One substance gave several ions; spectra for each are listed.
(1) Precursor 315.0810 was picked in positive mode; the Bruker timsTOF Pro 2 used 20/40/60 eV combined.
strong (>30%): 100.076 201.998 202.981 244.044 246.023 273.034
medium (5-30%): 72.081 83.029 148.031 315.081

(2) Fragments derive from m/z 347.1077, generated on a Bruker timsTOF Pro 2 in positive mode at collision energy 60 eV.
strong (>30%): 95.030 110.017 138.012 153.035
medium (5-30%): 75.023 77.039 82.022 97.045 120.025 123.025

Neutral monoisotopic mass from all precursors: 346.0999 from 315.0810 as [M+H-CH3OH]+; 346.1004 from 347.1077 as [M+H]+.
What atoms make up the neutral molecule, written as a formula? C14H19FN2O5S
Fragment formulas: from the [M+H-CH3OH]+ precursor, 273.034 C10H10FN2O4S+, 246.023 C9H9FNO4S+, 244.044 C10H11FNO3S+, 201.998 C7H5FNO3S+, 100.076 C5H10NO+
2D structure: COC(=O)c1ccc(F)cc1S(=O)(=O)N(C)CC(=O)NC(C)C
